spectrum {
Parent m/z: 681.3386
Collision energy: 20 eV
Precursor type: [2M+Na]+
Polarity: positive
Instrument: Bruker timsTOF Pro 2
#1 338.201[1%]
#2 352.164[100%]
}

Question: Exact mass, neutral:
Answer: 329.1739
Question: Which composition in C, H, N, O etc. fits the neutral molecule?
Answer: C18H23N3O3
